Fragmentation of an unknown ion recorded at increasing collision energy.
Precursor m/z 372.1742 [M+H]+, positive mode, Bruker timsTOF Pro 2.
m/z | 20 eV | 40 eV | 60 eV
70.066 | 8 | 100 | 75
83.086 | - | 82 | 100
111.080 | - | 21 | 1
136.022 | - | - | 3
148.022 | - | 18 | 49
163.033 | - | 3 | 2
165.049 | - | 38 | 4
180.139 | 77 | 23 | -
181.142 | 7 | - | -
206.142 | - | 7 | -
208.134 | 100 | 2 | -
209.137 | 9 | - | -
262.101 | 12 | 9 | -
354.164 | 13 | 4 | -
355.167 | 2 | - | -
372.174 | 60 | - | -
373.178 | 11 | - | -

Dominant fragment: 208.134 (C12H18NO2+) at low energy, 83.086 (C6H11+) at high energy.
Formula: C20H25N3O2S
Smiles: O=C(NCc1nc2ccccc2s1)C1CCCN1C(=O)C1CCCCC1
